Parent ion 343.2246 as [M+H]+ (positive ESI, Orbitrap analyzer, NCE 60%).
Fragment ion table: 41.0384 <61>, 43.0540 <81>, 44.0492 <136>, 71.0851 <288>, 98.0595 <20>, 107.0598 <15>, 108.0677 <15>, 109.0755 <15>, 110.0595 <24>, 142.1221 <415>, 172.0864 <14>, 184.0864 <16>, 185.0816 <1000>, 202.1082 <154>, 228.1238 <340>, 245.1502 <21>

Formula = C18H26N6O
Smiles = CCC(CC)C(=O)NCCNc1ccc(Nc2cccc(C)n2)nn1
